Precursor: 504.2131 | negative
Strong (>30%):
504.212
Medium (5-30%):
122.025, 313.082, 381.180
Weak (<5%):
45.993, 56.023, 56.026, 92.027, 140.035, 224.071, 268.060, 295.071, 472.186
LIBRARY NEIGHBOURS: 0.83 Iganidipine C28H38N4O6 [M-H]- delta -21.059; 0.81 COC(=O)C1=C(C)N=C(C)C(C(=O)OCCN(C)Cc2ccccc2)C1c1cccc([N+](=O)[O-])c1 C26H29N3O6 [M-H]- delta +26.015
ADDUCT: [M-H]-
CANDIDATE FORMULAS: C24H35F4N3S2 (-0.9 ppm), C28H31N3O6 (-1.8 ppm), C19H38F2N3O6PS (+3.3 ppm), C15H37FN9O3PS2 (+4.2 ppm), C25H38ClF2NO3S (-5.0 ppm); 127 CHNOPSFCl formulas within 5 ppm
FORMULA: C28H31N3O6
CLASS: Organoheterocyclic compounds > Piperidines > Benzylpiperidines
NAME: Benidipine
SMILES: COC(=O)C1=C(C)NC(C)=C(C(=O)OC2CCCN(Cc3ccccc3)C2)C1c1cccc([N+](=O)[O-])c1
INSTRUMENT: Orbitrap ID-X
COLLISION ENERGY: NCE 20
